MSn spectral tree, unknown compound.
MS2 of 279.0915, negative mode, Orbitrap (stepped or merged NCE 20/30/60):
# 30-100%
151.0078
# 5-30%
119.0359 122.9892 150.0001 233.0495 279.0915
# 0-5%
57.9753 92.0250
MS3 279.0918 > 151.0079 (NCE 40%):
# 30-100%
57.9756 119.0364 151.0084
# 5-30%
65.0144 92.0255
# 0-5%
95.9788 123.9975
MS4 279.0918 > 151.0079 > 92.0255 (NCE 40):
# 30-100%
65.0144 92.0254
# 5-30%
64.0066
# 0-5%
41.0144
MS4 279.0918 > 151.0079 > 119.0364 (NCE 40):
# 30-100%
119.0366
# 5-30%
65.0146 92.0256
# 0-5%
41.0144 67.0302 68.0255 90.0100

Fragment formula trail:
C12H15N4O2S- -(C7H12O2)-> C5H3N4S- -(CHNS)-> C4H2N3-
C12H15N4O2S- -(C7H12O2)-> C5H3N4S- -(S)-> C5H3N4-
What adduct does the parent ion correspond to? [M-H]-
Suggest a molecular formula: C12H16N4O2S
Structure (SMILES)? CCOC(=O)CCC(C)Sc1nc2ncncc2[nH]1
